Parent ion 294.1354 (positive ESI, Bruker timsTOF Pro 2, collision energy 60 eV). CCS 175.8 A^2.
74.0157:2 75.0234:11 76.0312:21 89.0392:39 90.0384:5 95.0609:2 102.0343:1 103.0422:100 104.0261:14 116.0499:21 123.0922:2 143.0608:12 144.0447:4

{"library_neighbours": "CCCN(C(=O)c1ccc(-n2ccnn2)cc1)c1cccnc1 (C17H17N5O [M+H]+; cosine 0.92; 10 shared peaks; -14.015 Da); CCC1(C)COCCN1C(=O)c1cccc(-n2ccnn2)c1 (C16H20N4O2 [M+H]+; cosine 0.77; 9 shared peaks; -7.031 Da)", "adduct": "[M+H]+", "formula": "C16H15N5O", "groups": "amide, benzene ring, pyridine", "smiles": "CCN(C(=O)c1ccc(-n2ccnn2)cc1)c1ccncc1"}
